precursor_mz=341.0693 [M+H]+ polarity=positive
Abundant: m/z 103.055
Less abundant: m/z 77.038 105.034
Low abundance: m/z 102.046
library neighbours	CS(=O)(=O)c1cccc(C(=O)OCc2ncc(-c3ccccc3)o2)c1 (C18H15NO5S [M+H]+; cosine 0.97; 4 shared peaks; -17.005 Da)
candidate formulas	C9H6F6N8 (+0.2 ppm), C14H17ClF3O2P (+4.0 ppm), C14H11F3N4OS (+4.3 ppm); 114 CHNOPSFCl formulas within 10 ppm
formula	C14H11F3N4OS
groups	thioether; benzene ring; trifluoromethyl
smiles	Cn1c(SCc2ncc(-c3ccccc3)o2)nnc1C(F)(F)F
name	4-methyl-3-{[(5-phenyl-1,3-oxazol-2-yl)methyl]sulfanyl}-5-(trifluoromethyl)-4H-1,2,4-triazole
instrument	Bruker timsTOF Pro 2
collision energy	60 eV
ccs	174.8
